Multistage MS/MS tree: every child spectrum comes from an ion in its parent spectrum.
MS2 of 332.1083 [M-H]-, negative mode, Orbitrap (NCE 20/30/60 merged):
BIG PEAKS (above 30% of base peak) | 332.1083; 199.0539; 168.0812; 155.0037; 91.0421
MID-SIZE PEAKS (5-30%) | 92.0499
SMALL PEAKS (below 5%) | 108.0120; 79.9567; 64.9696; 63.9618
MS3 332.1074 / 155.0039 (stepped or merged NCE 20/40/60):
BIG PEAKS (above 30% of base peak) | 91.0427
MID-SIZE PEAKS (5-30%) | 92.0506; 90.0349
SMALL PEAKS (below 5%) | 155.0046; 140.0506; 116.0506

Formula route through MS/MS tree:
C16H18N3O3S-, minus C10H13N2O gives C6H5NO2S-
Give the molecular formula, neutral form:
C16H19N3O3S
Resolved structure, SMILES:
CN(C)S(=O)(=O)N(CC(=O)Nc1ccccc1)c1ccccc1
